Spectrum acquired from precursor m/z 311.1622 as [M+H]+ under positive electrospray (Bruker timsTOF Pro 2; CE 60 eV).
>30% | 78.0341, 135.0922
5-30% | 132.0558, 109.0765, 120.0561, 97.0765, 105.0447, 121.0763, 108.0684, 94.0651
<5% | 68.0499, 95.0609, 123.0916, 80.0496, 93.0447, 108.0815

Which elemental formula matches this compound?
C16H18N6O
Which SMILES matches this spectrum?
Cc1cc(C)n(C2CN(Cc3nc(-c4cccnc4)no3)C2)n1
